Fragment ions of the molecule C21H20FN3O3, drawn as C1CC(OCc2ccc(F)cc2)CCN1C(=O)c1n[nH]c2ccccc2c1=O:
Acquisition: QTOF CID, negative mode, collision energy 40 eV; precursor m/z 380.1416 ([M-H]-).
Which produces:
mz,intensity
95.030,13
116.038,4
125.040,3
145.041,11
158.048,4
200.047,5
254.093,55
380.141,100
